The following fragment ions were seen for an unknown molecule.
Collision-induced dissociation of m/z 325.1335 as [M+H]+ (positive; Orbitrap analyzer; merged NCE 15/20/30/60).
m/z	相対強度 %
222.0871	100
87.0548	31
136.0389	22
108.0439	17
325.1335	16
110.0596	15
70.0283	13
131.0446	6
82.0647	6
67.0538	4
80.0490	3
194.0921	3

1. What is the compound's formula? C14H20N4O3S
2. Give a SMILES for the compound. C1(=O)NCCN1C(=O)NCC(c1ccco1)N1CCSCC1
